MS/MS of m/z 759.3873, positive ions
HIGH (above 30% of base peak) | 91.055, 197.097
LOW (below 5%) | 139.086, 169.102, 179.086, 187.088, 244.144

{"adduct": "[2M+H]+", "formula": "C22H25N3O3", "smiles": "COc1ccccc1C(NC(=O)N1CCN(C2CC2)C(=O)C1)c1ccccc1", "instrument": "Bruker timsTOF Pro 2", "collision_energy": "60 eV", "ccs": "270.9"}
